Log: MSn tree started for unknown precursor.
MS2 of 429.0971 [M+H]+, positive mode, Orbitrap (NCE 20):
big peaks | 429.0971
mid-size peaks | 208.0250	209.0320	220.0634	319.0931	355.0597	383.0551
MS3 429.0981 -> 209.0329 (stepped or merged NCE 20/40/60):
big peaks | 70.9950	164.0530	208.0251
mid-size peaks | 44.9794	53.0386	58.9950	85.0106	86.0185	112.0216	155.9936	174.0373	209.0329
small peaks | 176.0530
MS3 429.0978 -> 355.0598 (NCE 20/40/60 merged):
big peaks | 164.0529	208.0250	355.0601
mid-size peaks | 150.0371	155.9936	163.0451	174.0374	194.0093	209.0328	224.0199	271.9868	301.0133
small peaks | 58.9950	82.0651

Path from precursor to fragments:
C18H25N2O4S3+ -(C8H14NO4S)-> C10H11NS2+
C18H25N2O4S3+ -(C3H6O2)-> C15H19N2O2S3+
Assigned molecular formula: C18H24N2O4S3. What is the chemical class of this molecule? Piperidines / Piperidinecarboxylic acids and derivatives. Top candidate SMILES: CCOC(=O)C1CCCN(S(=O)(=O)c2cc(-c3nc(C)c(C)s3)sc2C)C1. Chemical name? ETHYL 1-{[5-(4,5-DIMETHYL-1,3-THIAZOL-2-YL)-2-METHYLTHIOPHEN-3-YL]SULFONYL}PIPERIDINE-3-CARBOXYLATE.
